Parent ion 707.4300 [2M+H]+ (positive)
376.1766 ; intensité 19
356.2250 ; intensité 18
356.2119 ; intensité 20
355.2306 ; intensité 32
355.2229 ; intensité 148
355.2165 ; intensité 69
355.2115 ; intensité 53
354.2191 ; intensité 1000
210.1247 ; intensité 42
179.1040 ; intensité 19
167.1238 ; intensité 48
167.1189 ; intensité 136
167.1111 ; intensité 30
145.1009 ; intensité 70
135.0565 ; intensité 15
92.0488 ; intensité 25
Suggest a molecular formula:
C21H27N3O2
Which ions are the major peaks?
354.2191 C21H28N3O2+; 210.1247 C10H16N3O2+; 167.1189 C9H15N2O+; 145.1009 C11H13+
Molecular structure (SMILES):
COCCN(Cc1cccnc1)C(=O)NC1CCCc2ccc(C)cc21
Instrument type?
Bruker timsTOF Pro 2
CE:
40 eV
CCS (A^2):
265.8
